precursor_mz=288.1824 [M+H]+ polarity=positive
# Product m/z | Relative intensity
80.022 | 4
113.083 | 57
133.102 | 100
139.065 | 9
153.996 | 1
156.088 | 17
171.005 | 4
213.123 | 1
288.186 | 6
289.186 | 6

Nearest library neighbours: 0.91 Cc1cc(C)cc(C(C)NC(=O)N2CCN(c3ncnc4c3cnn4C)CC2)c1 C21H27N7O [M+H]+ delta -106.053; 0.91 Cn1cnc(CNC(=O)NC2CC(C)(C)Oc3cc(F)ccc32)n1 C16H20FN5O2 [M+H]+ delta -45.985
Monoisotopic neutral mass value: 287.1746
Neutral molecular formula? C15H21N5O
Structure, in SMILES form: Cc1cccc(C(C)NC(=O)N(C)Cc2nnc[nH]2)c1C
Instrument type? Bruker timsTOF Pro 2
Collision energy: 20 eV
Collision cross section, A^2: 245.5
